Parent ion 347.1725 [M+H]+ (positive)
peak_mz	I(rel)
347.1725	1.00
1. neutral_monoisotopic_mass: 346.1654
2. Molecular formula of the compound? C18H18N8
3. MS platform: Orbitrap ID-X
4. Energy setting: NCE 20
